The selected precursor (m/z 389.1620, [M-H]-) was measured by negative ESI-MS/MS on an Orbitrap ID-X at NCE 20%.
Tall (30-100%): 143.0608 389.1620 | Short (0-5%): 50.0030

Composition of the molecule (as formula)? C22H22N4O3. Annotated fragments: 143.0608 C9H7N2-, 50.0030 C3N-. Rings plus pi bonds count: 14. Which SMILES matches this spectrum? Cc1c(NC(=O)c2cnn(-c3ccccc3)c2)cccc1C(=O)N1CCOCC1.
